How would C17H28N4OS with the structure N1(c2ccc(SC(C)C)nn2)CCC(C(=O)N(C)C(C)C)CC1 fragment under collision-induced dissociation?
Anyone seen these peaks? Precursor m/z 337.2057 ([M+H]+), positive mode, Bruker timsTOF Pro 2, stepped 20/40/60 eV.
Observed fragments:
# Mass	abundance
140.0284	30
166.0442	7
182.0757	4
194.0756	26
222.0706	22
236.1224	7
264.1178	14
295.1604	10
337.2077	100
CCS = 187.4
